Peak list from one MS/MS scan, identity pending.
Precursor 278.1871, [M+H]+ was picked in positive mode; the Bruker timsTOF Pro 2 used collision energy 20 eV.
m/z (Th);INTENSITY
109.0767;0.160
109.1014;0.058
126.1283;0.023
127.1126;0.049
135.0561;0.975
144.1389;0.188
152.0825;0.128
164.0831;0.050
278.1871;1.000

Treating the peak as [M+H]+ leaves a neutral of 278.1871 - 1.0073 = 277.1798 Da.
Of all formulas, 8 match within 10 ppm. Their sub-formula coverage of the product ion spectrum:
C15H23N3O2 +2.9 ppm, 100%
C10H24ClN7 +6.0 ppm, 76%
C8H20FN9O +8.4 ppm, 29%
The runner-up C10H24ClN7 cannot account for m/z 127.1126, which C15H23N3O2 explains as C8H15O+.
We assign C15H23N3O2, which fits the MS/MS peaks best (+2.9 ppm; RDBE = 6).
The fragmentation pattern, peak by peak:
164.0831 C8H10N3O+, loss of C7H14O
152.0825 C7H10N3O+, loss of C8H14O
144.1389 C8H18NO+, loss of C7H6N2O
135.0561 C7H7N2O+, loss of C8H17NO
127.1126 C8H15O+, loss of C7H9N3O
109.1014 C8H13+, loss of C7H11N3O2
109.0767 C6H9N2+, loss of C9H15NO2
Structural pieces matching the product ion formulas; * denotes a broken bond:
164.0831 *CNC(=O)Nc1cncc(C)c1
152.0825 *NC(=O)Nc1cncc(C)c1
144.1389 *NCC1CCOC1C(C)C
135.0561 *C(=O)Nc1cncc(C)c1
ID: Cc1cncc(NC(=O)NCC2CCOC2C(C)C)c1  FORMULA: C15H23N3O2
